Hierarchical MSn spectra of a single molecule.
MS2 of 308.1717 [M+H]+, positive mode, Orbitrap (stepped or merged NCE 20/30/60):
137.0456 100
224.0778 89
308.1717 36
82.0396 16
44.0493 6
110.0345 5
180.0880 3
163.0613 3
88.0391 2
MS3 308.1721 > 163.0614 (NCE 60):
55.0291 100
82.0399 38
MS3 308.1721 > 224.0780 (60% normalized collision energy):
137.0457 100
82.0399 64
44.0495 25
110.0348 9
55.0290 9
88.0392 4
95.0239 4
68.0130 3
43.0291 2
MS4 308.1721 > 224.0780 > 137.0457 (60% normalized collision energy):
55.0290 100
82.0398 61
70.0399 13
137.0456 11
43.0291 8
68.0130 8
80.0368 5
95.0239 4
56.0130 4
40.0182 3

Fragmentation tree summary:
C14H22N5O3+ -(C7H15NO2)-> C7H7N4O+
C14H22N5O3+ -(C6H12)-> C8H10N5O3+ -(C3H5NO2)-> C5H5N4O+
Elemental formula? C14H21N5O3. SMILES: C(=O)(NC(C)c1nnc2c(=O)[nH]ccn12)OC(C)CC(C)C.
